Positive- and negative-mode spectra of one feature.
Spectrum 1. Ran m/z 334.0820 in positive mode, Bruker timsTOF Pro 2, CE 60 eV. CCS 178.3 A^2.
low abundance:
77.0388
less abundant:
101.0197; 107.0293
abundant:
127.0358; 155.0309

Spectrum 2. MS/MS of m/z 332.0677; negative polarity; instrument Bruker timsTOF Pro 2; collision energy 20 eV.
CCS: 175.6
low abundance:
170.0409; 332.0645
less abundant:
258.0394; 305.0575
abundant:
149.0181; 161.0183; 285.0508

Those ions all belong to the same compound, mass 333.0747 from 334.0820 as [M+H]+; 333.0750 from 332.0677 as [M-H]-.
{"formula": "C16H13F2N3OS", "fragments": "from the [M-H]- precursor, 305.0575 C15H11F2N2OS-, 285.0508 C15H10FN2OS-, 161.0183 C8H5N2S-, 149.0181 C7H5N2S-", "smiles": "C1Cc2c(sc(N)c2C#N)CN1C(=O)c1cc(F)c(C)cc1F"}
